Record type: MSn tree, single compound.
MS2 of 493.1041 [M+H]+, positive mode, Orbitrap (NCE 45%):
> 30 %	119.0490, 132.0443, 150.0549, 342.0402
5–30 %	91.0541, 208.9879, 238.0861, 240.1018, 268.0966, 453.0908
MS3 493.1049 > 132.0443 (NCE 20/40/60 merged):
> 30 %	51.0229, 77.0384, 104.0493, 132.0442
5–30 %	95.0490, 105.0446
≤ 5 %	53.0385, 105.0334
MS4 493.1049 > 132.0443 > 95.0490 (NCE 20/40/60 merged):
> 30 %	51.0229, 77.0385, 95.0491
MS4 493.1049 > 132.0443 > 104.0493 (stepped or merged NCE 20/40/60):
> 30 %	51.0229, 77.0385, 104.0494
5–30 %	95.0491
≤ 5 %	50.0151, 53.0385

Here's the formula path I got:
C23H20F3N2O5S+ -(C15H14F3NO4S)-> C8H6NO+ -(CO)-> C7H6N+
1. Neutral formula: C23H19F3N2O5S
2. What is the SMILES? O=C(Nc1ccc2c(c1)OCCO2)c1ccc(CNS(=O)(=O)c2cccc(C(F)(F)F)c2)cc1
